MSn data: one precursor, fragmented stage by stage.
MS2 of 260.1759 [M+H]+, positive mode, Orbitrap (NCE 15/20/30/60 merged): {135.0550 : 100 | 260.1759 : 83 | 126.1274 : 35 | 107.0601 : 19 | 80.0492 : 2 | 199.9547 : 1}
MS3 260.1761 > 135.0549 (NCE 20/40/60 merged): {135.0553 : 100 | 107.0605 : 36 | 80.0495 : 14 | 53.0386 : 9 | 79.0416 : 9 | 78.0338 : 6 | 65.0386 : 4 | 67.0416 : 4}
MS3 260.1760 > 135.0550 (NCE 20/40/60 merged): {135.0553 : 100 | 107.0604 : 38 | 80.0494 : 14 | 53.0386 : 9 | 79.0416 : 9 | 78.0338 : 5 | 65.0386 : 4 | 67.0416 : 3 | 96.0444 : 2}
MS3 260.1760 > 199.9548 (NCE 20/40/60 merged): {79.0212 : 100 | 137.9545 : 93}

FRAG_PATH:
C15H22N3O+ -(C8H15N)-> C7H7N2O+
C15H22N3O+ -(C8H15N)-> C7H7N2O+
Which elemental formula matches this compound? C15H21N3O. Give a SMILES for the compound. Cc1ccncc1NC(=O)N1CCC2(CCCC2)C1.
